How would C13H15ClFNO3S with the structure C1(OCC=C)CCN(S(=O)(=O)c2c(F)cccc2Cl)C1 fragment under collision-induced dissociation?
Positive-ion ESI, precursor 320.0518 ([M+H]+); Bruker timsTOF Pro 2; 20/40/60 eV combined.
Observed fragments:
m/z 68.050 I 16,
m/z 83.073 I 18,
m/z 100.077 I 21,
m/z 108.985 I 35,
m/z 110.097 I 42,
m/z 112.076 I 36,
m/z 116.991 I 34,
m/z 126.092 I 75,
m/z 127.100 I 90,
m/z 128.991 I 100,
m/z 144.986 I 52,
m/z 156.997 I 18,
m/z 192.953 I 62,
m/z 262.010 I 42,
m/z 278.005 I 35
CCS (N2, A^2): 161.4
